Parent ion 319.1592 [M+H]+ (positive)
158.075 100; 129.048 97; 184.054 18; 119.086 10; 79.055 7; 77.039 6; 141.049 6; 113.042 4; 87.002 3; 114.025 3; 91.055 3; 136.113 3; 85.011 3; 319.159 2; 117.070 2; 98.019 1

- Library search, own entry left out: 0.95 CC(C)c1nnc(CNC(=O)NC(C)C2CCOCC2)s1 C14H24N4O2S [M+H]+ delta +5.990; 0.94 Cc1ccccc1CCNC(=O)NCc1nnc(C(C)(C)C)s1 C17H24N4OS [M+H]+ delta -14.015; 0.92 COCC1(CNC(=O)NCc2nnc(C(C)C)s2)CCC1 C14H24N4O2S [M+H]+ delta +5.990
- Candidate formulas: C10H21F3N4O4 (+1.4 ppm), C16H22N4OS (+1.5 ppm), C13H23FN4O2S (-2.0 ppm), C14H24FN2O3P (+3.4 ppm), C8H18F4N8O (-6.4 ppm); 33 CHNOPSFCl formulas within 10 ppm
- Neutral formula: C16H22N4OS
- Which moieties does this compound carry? urea; benzene ring
- Annotated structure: Cc1ccccc1CCNC(=O)NCc1nnc(C(C)C)s1
- MS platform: Bruker timsTOF Pro 2
- CE: 20/40/60 eV combined
- Collision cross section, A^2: 172.8
